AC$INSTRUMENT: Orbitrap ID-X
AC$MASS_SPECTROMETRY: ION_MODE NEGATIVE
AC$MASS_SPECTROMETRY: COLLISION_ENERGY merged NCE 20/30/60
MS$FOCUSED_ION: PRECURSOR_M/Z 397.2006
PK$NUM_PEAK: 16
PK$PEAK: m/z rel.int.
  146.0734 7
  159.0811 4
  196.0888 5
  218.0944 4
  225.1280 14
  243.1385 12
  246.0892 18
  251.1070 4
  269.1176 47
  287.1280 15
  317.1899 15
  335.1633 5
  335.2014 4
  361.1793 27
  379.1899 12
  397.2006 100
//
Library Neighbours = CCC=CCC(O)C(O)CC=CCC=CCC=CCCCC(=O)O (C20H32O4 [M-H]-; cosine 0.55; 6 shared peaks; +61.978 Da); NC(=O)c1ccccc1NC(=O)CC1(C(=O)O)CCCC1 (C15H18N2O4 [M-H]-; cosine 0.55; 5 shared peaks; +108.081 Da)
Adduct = [M-H]-
Neutral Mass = 398.2093
Formula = C24H30O5
Precursor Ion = C24H29O5-
Fragments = 361.1793 C24H25O3-; 317.1899 C23H25O-; 287.1280 C17H19O4-; 269.1176 C17H17O3-; 246.0892 C14H14O4-
Class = Fatty alcohols
Name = beraprost
Smiles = CC#CCC(C)C(O)C=CC1C(O)CC2Oc3c(CCCC(=O)O)cccc3C21
